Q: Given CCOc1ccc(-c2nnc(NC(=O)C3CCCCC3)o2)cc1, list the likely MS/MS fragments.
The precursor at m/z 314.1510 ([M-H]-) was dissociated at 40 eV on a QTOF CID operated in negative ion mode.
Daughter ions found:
104.0270 0.05 (C5H2N3-)
151.0877 1.00
160.0280 0.10 (C8H4N2O2-)
189.0672 0.08 (C10H9N2O2-)
